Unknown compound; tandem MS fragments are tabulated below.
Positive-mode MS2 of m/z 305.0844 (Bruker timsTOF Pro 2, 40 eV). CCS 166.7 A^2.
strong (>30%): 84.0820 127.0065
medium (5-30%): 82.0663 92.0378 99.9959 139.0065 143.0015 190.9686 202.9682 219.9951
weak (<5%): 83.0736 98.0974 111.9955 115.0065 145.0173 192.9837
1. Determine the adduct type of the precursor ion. [M+H]+
2. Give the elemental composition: C11H17ClN4O2S
3. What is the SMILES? CNC1CCCN(S(=O)(=O)c2cc(Cl)cnc2N)C1
